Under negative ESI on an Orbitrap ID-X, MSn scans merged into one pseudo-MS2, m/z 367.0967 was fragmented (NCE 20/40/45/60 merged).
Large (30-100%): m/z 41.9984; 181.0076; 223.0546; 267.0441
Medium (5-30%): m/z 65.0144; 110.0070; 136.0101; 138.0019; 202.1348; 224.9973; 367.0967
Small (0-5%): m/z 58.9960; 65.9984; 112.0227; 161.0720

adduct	[M-H]-
neutral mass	368.1042
candidate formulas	C16H20N2O6S (-0.6 ppm), C12H16F4N6OS (-0.7 ppm), C17H21FN2O2S2 (+3.1 ppm), C18H21ClO6 (+3.6 ppm); 68 CHNOPSFCl formulas within 5 ppm
formula	C16H20N2O6S
fragments	267.0441 C11H11N2O4S-; 223.0546 C10H11N2O2S-; 181.0076 C7H5N2O2S-; 136.0101 C6H4N2S-; 41.9984 CNO-
smiles	Cc1c(C(=O)O)sc2[nH]c(=O)n(C(C)(C)C(=O)OC(C)(C)C)c(=O)c12
